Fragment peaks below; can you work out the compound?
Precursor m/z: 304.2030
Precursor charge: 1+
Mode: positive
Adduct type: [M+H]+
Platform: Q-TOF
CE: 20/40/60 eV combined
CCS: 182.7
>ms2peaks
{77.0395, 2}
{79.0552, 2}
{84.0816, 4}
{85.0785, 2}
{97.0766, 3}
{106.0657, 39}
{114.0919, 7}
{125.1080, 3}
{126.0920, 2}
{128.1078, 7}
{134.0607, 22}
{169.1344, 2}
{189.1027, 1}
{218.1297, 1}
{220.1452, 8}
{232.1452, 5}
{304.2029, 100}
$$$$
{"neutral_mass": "303.1947", "precursor_ion": "C17H26N3O2+", "fragments": "232.1452 C13H18N3O+, 220.1452 C12H18N3O+, 134.0607 C8H8NO+, 128.1078 C7H14NO+, 114.0919 C6H12NO+, 106.0657 C7H8N+, 84.0816 C5H10N+", "diagnostic_ions": "77.0395 = phenyl", "formula": "C17H25N3O2", "rdbe": "7", "groups": "amide; tertiary amine; benzene ring; piperazine", "smiles": "NC(=O)c1ccc(CN2CCN(C3CCOCC3)CC2)cc1"}
